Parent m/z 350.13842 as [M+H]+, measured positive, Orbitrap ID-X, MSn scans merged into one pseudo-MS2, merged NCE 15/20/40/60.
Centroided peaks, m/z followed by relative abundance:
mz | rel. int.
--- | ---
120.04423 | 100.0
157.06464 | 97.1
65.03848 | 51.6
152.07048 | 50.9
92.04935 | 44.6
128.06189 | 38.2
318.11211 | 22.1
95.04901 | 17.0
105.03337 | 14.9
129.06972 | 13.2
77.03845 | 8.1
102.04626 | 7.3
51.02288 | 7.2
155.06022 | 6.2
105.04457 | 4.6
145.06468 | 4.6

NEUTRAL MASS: 349.1314
FRAGMENTS: 157.06464 C11H9O+; 152.07048 C8H10NO2+; 120.04423 C7H6NO+; 92.04935 C6H6N+; 65.03848 C5H5+
FORMULA: C21H19NO4
RDBE: 13
SMILES: COC(=O)c1ccccc1NC(=O)CCc1ccc(-c2ccccc2)o1
